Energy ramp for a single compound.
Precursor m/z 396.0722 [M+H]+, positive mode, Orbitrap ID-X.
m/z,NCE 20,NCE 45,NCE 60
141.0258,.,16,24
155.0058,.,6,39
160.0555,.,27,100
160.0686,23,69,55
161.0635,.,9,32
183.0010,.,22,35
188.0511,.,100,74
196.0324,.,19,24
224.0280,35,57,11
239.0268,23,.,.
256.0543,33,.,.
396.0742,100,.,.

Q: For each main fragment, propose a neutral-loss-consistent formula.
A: 256.0543 C12H12ClFNO2+, 239.0268 C12H9ClFO2+, 196.0324 C10H8ClFN+, 188.0511 C11H7FNO+, 161.0635 C10H8FN+, 160.0555 C10H7FN+, 141.0258 C6H3F2N2+
Q: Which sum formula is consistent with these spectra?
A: C18H13ClF3N3O2
Q: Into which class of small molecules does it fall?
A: Pyrimidines and pyrimidine derivatives
Q: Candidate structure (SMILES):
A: COC(=O)C1=C(C)NC(c2ncc(F)cc2F)=NC1c1ccc(F)cc1Cl
Q: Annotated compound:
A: Bay 41-4109 racemate
